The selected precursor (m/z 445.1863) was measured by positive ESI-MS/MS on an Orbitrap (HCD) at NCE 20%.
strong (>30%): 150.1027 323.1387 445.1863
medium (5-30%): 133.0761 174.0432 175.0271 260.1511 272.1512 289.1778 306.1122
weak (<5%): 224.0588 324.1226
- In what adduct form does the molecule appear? [M+H]+
- Formula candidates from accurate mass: C13H24F4N10OS (-0.3 ppm), C20H25ClN8O2 (+0.3 ppm), C18H34Cl2N2O6 (-0.8 ppm), C23H23F3N4O2 (+3.9 ppm), C18H21F5N8 (-4.3 ppm); 102 CHNOPSFCl formulas within 5 ppm
- Neutral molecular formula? C20H25ClN8O2
- Assign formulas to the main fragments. 323.1387 C14H20ClN6O+; 306.1122 C14H17ClN5O+; 289.1778 C14H21N6O+; 272.1512 C14H18N5O+; 260.1511 C13H18N5O+; 174.0432 C6H9ClN3O+; 150.1027 C8H12N3+; 133.0761 C8H9N2+
- Structure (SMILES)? c1n[nH]cc1CCC(=O)NC1CN(C(=O)c2[nH]nc(CC)c2Cl)CC1c1cnn(C)c1
